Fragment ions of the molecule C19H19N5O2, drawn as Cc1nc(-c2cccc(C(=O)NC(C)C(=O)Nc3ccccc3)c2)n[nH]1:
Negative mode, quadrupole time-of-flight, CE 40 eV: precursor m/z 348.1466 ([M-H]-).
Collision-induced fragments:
92.0511:100 C6H6N-
147.0543:3
157.0640:8
158.0720:49 C9H8N3-
183.0683:37 C10H7N4-
184.0880:44
189.0662:6 C10H9N2O2-
196.0735:4
201.0776:18 C10H9N4O-
209.0829:10 C12H9N4-
211.0616:13 C11H7N4O-
211.0987:77 C12H11N4-
212.0696:20
227.0938:42 C12H11N4O-
229.1088:19 C12H13N4O-
255.0905:15 C13H11N4O2-
Collision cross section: 185.4
